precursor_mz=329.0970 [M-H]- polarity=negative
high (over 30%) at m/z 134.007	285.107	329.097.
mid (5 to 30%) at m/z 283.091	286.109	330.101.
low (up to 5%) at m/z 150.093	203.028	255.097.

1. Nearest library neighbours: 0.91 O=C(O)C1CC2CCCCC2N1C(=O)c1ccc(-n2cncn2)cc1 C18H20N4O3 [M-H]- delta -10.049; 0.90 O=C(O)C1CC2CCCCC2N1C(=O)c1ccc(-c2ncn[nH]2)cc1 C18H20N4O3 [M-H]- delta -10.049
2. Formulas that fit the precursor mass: C17H18N2O3S (+1.4 ppm), C13H17F2N4O2P (-4.4 ppm), C12H18F4N2O2S (+5.3 ppm); 72 CHNOPSFCl formulas within 10 ppm
3. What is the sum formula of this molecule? C17H18N2O3S
4. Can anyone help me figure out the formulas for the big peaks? 285.107 C16H17N2OS-, 283.091 C16H15N2OS-, 255.097 C15H15N2S-, 203.028 C10H7N2OS-, 134.007 C7H4NS-
5. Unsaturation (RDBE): 10
6. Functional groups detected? carboxylic acid; amide; benzene ring; pyrrolidine; thiazole
7. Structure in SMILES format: O=C(O)C1CC2CCCCC2N1C(=O)c1ccc2ncsc2c1
8. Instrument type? Bruker timsTOF Pro 2
9. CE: 20 eV
10. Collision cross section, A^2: 179.4
